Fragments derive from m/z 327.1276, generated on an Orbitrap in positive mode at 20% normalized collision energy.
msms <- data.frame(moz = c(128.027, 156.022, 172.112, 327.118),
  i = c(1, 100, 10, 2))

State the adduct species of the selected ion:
[M+H]+
Candidate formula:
C17H18N4OS
Identify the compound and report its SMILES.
Cn1cnnc1SCC(=O)n1c2c(c3ccccc31)CCCC2
